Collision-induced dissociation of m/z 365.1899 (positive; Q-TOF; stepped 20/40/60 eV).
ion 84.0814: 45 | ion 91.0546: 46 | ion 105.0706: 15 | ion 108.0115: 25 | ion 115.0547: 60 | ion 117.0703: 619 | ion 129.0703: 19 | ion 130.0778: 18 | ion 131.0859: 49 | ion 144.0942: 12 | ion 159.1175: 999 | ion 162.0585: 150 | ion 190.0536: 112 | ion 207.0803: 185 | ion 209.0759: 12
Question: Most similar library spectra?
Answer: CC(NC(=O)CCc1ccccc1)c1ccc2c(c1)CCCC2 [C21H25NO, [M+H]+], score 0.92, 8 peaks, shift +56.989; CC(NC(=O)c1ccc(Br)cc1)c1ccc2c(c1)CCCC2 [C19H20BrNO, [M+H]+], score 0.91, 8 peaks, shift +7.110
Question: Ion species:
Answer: [M+H]+
Question: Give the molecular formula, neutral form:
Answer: C19H28N2O3S
Question: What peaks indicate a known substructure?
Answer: 91.0546 = benzyl/tropylium, 84.0814 = tetrahydropyridinium (piperidine type)
Question: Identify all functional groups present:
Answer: amide; sulfonamide; benzene ring; piperidine
Question: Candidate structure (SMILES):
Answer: CC1(C)CCC(NC(=O)C2CCN(S(C)(=O)=O)CC2)c2ccccc21
